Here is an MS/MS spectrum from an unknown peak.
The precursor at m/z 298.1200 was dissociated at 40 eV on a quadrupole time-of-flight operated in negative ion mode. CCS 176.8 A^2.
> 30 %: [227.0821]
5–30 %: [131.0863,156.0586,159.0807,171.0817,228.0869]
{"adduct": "[M-H]-", "neutral_mass": "299.1270", "precursor_ion": "C16H16N3O3-", "fragments": "171.0817 C12H11O-; 159.0807 C11H11O-; 131.0863 C10H11-", "formula": "C16H17N3O3", "rdbe": "10", "groups": "amide, benzene ring, furan", "smiles": "CCc1ccc2oc(C(=O)Nc3nonc3CC)c(C)c2c1"}
